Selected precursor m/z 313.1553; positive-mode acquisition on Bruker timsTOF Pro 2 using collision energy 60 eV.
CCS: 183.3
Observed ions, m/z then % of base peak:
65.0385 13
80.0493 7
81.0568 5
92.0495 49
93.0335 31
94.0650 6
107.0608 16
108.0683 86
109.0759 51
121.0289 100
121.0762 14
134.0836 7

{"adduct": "[M+H]+", "precursor_ion": "C18H21N2O3+", "fragments": "121.0289 C7H5O2+, 109.0759 C6H9N2+, 108.0683 C6H8N2+", "formula": "C18H20N2O3", "groups": "amide, phenol, aniline nitrogen, benzene ring", "smiles": "O=C(Nc1ccc(NC2CCOCC2)cc1)c1ccccc1O"}
